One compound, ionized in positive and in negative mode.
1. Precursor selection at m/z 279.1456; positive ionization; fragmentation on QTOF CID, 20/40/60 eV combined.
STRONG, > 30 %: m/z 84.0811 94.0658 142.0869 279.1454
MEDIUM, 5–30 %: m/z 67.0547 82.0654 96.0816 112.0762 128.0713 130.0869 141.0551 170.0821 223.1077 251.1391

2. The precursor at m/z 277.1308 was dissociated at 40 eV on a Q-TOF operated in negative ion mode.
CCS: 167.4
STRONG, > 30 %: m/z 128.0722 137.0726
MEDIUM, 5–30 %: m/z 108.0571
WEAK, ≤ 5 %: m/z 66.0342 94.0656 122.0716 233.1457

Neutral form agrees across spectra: 278.1383 from 279.1456 as [M+H]+, 278.1381 from 277.1308 as [M-H]-.
{"formula": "C13H18N4O3", "fragments": "from the [M-H]- precursor, 128.0722 C6H10NO2-, 122.0716 C6H8N3-, 108.0571 C5H6N3-", "smiles": "CC1(C(=O)O)CCN(C(=O)Cn2cc(C3CC3)nn2)C1"}
